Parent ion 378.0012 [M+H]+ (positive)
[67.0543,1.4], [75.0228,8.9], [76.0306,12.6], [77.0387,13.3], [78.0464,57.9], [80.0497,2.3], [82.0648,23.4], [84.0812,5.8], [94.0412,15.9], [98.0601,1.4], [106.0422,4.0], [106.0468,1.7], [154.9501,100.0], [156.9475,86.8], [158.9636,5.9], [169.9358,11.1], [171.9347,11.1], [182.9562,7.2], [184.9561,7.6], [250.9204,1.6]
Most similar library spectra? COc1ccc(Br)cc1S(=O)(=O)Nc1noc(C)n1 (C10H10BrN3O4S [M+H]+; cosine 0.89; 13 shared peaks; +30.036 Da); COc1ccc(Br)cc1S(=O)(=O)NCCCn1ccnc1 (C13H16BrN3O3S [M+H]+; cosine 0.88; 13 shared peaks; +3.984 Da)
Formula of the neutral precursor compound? C13H16BrNO5S
Formula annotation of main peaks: 169.9358 C6H3BrO+, 154.9501 C6H4Br+, 94.0412 C6H6O+, 82.0648 C5H8N+, 78.0464 C6H6+, 77.0387 C6H5+, 76.0306 C6H4+, 75.0228 C6H3+
What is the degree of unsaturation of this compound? 6
2D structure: COc1ccc(Br)cc1S(=O)(=O)N1CCC(C(=O)O)CC1
Which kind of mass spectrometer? Bruker timsTOF Pro 2
Collision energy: 60 eV
Collision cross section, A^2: 170.4
